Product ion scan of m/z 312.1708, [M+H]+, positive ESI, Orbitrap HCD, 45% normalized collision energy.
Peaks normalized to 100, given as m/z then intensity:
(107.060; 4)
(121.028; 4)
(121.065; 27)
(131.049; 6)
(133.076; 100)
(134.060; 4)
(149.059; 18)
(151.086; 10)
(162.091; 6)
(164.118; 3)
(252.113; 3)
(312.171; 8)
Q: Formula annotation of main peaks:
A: 162.091 C10H12NO+; 149.059 C9H9O2+; 133.076 C8H9N2+; 131.049 C9H7O+; 121.065 C8H9O+
Q: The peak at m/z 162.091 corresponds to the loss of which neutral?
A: C8H10N2O
Q: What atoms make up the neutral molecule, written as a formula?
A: C18H21N3O2
Q: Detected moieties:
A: amide, aniline nitrogen, benzene ring, pyridine
Q: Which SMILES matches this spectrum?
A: CCOc1ccccc1C(=O)N(C)C1CN(c2ccccn2)C1
